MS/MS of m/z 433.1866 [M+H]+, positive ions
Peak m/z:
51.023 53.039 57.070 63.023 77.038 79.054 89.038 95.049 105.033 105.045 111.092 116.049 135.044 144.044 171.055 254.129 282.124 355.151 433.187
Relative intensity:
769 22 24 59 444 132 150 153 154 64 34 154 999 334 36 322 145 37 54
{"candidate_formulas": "C24H24N4O4 (-1.0 ppm), C14H30FN4O8P (+1.8 ppm), C19H33ClF3O3P (-3.4 ppm); 83 CHNOPSFCl formulas within 5 ppm", "formula": "C24H24N4O4", "diagnostic_ions": "135.044 = methylenedioxybenzyl or methoxybenzoyl, 77.038 = phenyl", "smiles": "CC(C)Cc1nnc(-c2cc3ccccc3n2CC(=O)NCc2ccc3c(c2)OCO3)o1", "instrument": "Orbitrap ID-X, MSn scans merged into one pseudo-MS2", "collision_energy": "stepped or merged NCE 15/20/30/40/60"}
